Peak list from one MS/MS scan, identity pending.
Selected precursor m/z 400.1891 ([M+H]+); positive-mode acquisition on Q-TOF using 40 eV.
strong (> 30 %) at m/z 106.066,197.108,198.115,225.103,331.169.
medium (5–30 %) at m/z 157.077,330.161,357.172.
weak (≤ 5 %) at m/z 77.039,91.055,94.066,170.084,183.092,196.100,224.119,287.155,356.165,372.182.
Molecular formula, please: C22H21N7O. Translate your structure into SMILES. n1n[nH]c(Cc2ccc(NC(=O)C3CCn4c(cnc4-c4ccccc4)C3)cc2)n1. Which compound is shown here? 3-phenyl-N-{4-[(1H-1,2,3,4-tetrazol-5-yl)methyl]phenyl}-5H,6H,7H,8H-imidazo[1,5-a]pyridine-7-carboxamide.
